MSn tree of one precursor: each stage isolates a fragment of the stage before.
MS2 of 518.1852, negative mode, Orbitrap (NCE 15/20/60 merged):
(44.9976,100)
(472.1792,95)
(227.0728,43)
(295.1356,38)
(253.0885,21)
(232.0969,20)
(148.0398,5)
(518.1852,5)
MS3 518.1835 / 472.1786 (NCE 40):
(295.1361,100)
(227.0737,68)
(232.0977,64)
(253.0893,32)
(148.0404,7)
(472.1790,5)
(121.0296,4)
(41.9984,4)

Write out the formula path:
C27H25FN5O5-, minus CH2O2 gives C26H23FN5O3-
Adduct	[M+HCOO]-
Formula	C26H24FN5O3
Smiles	O=C(NCc1ccc2c(c1)OCO2)C1CCCN(c2nccn3nc(-c4ccc(F)cc4)cc23)C1
Name	N-[(2H-1,3-BENZODIOXOL-5-YL)METHYL]-1-[2-(4-FLUOROPHENYL)PYRAZOLO[1,5-A]PYRAZIN-4-YL]PIPERIDINE-3-CARBOXAMIDE
